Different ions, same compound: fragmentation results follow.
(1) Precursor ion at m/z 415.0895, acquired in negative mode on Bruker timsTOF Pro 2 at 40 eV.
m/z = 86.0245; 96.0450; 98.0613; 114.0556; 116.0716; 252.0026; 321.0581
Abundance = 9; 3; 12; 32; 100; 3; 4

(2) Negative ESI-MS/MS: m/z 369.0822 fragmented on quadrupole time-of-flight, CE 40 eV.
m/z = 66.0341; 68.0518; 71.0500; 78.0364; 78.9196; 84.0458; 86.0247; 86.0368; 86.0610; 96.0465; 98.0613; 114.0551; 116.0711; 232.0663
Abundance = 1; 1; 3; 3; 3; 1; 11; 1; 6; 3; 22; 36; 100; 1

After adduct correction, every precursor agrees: 370.0913 from 415.0895 as [M+HCOO]-, 370.0895 from 369.0822 as [M-H]-.
FORMULA: C16H23BrN2O3
FRAGMENTS: from the [M-H]- precursor, 116.0711 C5H10NO2-, 114.0551 C5H8NO2-, 98.0613 C5H8NO-, 86.0610 C4H8NO-, 86.0247 C3H4NO2-
SMILES: c1cc(Br)ccc1CCC(C)NC(=O)N1CC(O)CC1CO
